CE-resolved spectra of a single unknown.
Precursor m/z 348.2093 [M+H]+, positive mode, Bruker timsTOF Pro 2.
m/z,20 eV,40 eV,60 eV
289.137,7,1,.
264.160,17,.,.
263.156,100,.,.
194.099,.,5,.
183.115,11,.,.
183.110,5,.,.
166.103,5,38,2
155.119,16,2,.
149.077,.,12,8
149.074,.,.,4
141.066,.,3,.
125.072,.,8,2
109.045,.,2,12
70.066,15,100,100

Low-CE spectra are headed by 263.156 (C15H20FN2O+); high-CE spectra are headed by 70.066 (C4H8N+).
{"fragments": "263.156 C15H20FN2O+, 166.103 C10H13FN+, 155.119 C8H15N2O+, 149.077 C10H10F+, 109.045 C7H6F+, 70.066 C4H8N+", "formula": "C19H26FN3O2", "smiles": "CC(C)NC(=O)N1CCCC1C(=O)N1CCC(c2ccc(F)cc2)C1", "name": "(2S)-2-[3-(4-fluorophenyl)pyrrolidine-1-carbonyl]-N-(propan-2-yl)pyrrolidine-1-carboxamide"}
